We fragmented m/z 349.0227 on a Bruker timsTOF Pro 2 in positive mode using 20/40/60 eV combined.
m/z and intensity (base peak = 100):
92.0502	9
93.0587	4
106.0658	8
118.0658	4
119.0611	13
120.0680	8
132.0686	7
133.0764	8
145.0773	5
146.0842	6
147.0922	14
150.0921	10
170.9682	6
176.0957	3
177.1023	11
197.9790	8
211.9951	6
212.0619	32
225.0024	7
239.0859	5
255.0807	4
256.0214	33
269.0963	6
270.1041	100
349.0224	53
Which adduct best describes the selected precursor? [M+H]+. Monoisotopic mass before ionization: 348.0143. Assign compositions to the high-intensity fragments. 270.1041 C12H18N2O3S+; 256.0214 C10H13BrN2O+; 212.0619 C9H12N2O2S+; 177.1023 C10H13N2O+; 147.0922 C9H11N2+. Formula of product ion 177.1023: C10H13N2O+. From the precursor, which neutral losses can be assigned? Br (a bromine radical) to 270.1041. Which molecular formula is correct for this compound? C12H17BrN2O3S. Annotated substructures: aniline nitrogen, sulfonamide, benzene ring, morpholine, aryl bromide. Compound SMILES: CCS(=O)(=O)Nc1cc(N2CCOCC2)ccc1Br.
